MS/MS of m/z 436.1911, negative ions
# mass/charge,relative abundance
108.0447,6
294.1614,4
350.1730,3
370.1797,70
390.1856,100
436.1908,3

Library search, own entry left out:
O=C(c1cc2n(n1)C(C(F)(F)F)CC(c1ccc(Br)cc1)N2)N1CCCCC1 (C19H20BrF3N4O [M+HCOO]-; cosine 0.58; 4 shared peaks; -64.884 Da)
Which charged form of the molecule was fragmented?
[M+HCOO]-
Top-ranked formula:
C18H23F2N7O
Note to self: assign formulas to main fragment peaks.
390.1856 C18H22F2N7O-; 370.1797 C18H21FN7O-; 108.0447 C6H6NO-
Which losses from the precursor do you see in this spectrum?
CH2O2 (formic acid from the adduct) to 390.1856
Canonical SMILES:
CC1(C(=O)NCC23CCCC2CN(c2ccc4nnnn4n2)C3)CC(F)(F)C1
Instrument:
Bruker timsTOF Pro 2
Which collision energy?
stepped 20/40/60 eV
Collision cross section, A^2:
200.0
